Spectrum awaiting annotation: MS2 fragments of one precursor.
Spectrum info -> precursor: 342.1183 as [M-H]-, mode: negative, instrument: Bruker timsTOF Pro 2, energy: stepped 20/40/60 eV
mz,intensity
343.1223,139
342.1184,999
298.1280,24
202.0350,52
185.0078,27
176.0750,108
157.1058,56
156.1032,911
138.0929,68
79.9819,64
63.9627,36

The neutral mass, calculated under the [M-H]- assumption, is 342.1183 + 1.0073 = 343.1256 Da.
57 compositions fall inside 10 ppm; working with C16H22FNO4S (+0.6 ppm; RDBE 6).
Explaining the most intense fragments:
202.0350 C8H9FNO2S-, loss of C8H12O2
176.0750 C7H14NO2S-, loss of C9H7FO2
156.1032 C8H14NO2-, loss of C8H7FO2S
138.0929 C8H12NO-, loss of C8H9FO3S
79.9819 H2NO2S-, loss of C16H19FO2
Substructures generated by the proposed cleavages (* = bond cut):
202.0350 *NS(=O)(=O)Cc1ccc(F)cc1C
156.1032 *NC1CCCCC1CC(=O)O
138.0929 *NC1CCCCC1CC(*)=O
79.9819 *NS(*)(=O)=O
The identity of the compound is c1cc(CS(=O)(=O)NC2CCCCC2CC(=O)O)c(C)cc1F, formula C16H22FNO4S.
Closely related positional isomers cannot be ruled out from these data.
